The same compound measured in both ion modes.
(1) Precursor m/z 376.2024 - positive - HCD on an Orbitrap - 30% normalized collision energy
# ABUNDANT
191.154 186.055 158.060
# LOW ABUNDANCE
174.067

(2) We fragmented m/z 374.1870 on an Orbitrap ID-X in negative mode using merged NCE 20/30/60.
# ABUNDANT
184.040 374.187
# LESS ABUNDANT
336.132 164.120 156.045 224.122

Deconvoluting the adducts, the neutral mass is 375.1951 from 376.2024 as [M+H]+, 375.1943 from 374.1870 as [M-H]-.
Question: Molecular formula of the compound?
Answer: C23H25N3O2
Question: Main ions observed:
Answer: from the [M-H]- precursor, 184.040 C11H6NO2-; 156.045 C10H6NO-
Question: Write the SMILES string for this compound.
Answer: O=C(Cc1cc2ccccc2[nH]c1=O)N1CCN(CCc2ccccc2)CC1
